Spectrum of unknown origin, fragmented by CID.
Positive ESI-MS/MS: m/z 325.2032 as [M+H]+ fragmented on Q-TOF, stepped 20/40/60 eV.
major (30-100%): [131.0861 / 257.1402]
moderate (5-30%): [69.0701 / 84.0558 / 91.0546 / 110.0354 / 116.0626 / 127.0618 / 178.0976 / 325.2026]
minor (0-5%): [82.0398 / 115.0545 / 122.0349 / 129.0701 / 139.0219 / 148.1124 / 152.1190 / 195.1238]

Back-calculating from [M+H]+, 325.2032 - 1.0073 yields a neutral mass of 324.1959 Da.
23 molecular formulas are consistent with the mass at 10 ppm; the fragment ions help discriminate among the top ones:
C17H29N2O2P -2.3 ppm, 77%
C19H24N4O +2.8 ppm, 99%
C9H22F2N10O +4.0 ppm, 76%
C12H21FN10 +7.6 ppm, 84%
C19H24N4O accounts for the largest share of fragment intensity and is selected (+2.8 ppm, RDBE 10).
So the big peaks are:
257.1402 C14H17N4O+, loss of C5H8
178.0976 C9H12N3O+, loss of C10H13N
131.0861 C10H11+, loss of C9H14N4O
127.0618 C4H7N4O+, loss of C15H18
110.0354 C4H4N3O+, loss of C15H21N
91.0546 C7H7+, loss of C12H18N4O; benzyl/tropylium
84.0558 C3H6N3+, loss of C16H19NO
Fragment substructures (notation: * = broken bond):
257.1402 *n1cc(NC(=O)NC2CCc3ccccc3C2)cn1
178.0976 *C(=O)Nc1cnn(C(C)C2CC2)c1
131.0861 *C1CCc2ccccc2C1
127.0618 *NC(=O)Nc1cnn(*)c1
The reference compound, CC(C1CC1)n1cc(NC(=O)NC2CCc3ccccc3C2)cn1, has the formula C19H24N4O.
